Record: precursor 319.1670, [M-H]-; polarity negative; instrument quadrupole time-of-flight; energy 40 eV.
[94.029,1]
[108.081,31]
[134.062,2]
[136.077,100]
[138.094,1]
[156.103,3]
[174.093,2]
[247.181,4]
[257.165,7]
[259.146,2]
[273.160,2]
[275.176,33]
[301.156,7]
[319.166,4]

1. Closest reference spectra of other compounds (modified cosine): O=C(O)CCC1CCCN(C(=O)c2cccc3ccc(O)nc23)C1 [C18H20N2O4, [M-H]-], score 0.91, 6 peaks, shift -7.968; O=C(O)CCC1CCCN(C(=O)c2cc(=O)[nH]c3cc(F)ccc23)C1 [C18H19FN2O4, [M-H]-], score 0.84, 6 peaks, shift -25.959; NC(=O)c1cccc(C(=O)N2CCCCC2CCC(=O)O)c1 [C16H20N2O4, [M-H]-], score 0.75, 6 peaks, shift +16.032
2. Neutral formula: C17H24N2O4
3. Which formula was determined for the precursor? C17H23N2O4-
4. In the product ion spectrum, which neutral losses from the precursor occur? H2O (water) to 301.156, CO2 (carbon dioxide) to 275.176
5. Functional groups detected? carboxylic acid; amide; pyridine; piperidine
6. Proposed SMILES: CC(C)c1cc(C(=O)N2CCCCC2CCC(=O)O)cc(O)n1
